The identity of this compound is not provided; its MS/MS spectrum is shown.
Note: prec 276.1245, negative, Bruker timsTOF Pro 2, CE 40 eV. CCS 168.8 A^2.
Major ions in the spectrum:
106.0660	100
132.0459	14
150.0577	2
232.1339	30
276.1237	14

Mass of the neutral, [M-H]- basis: 276.1245 + 1.0073 = 277.1318 Da
How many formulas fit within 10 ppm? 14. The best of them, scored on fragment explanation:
C8H19N7O2S -1.1 ppm, 91%
C15H19NO4 +1.3 ppm, 100%
C12H20FNO5 -2.8 ppm, 91%
C9H20N5O3P +5.1 ppm, 91%
C8H16FN7O3 +6.9 ppm, 91%
Formula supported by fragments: C15H19NO4, +1.3 ppm, RDBE 7.
The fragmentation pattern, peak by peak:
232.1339 C14H18NO2-, loss of carbon dioxide (CO2)
132.0459 C8H6NO-, loss of C7H12O3
106.0660 C7H8N-, loss of C8H10O4
Substructures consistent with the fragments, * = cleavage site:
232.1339 *c1ccc(NC(=O)C2(C)CCOCC2)cc1C
106.0660 *Nc1ccc(*)c(C)c1
Hence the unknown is N(C(=O)C1(C)CCOCC1)c1ccc(C(=O)O)c(C)c1, corresponding to C15H19NO4.
